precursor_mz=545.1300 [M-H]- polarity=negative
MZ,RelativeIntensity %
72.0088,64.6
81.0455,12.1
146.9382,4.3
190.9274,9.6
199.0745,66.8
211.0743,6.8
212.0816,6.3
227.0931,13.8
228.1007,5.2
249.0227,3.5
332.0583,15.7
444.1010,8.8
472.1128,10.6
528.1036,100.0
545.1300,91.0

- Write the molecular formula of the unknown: C25H22ClF3N6O3
- Which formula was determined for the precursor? C25H21ClF3N6O3-
- Which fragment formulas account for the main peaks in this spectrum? 528.1036 C25H18ClF3N5O3-, 227.0931 C12H11N4O-, 72.0088 C2H2NO2-
- What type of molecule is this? Amino acids, peptides, and analogues
- functional_groups: carboxylic acid; primary amine; benzene ring; pyrazole; pyrimidine; trifluoromethyl; aryl chloride
- Deduced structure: Cc1ccn(-c2cc(Cl)ccc2C(Oc2cc(-c3ccc(CC(N)C(=O)O)cc3)nc(N)n2)C(F)(F)F)n1
- So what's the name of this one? Telotristat
- Which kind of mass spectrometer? Orbitrap ID-X
- Energy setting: 20% (normalized)
